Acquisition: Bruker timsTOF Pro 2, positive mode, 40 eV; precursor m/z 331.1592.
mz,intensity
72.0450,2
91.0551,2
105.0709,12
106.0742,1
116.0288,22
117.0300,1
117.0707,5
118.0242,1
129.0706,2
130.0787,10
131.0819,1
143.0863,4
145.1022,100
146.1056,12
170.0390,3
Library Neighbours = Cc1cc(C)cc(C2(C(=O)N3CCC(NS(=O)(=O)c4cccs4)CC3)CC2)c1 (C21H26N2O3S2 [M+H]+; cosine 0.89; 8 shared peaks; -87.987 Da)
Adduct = [M+H]+
Formula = C17H22N4OS
Groups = amide, thioether, benzene ring
Smiles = Cc1ccc2c(c1)C(NC(=O)CCSc1nnc(C)[nH]1)C(C)C2
